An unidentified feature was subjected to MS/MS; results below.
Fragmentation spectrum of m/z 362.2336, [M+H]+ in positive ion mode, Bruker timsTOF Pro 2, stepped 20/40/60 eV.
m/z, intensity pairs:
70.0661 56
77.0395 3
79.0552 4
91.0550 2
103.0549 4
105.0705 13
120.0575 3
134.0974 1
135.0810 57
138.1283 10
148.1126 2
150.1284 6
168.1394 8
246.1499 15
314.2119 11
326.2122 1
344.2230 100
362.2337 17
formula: C21H31NO4
smiles: COc1ccc(C(C)CC(=O)N2CCCC2C2COCCC2(C)O)cc1
